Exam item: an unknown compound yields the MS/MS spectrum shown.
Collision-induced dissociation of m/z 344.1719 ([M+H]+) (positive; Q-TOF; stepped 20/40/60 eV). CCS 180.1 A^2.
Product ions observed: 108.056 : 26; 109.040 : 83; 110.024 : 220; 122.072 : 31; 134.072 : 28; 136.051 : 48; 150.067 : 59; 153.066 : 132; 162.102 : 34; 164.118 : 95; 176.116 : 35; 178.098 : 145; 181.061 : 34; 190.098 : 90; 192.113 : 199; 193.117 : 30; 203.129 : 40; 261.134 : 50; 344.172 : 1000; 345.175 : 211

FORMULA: C17H21N5O3
SMILES: Cc1cc(C(=O)N2CCOC(c3ccnc(N4CCCC4)n3)C2)no1
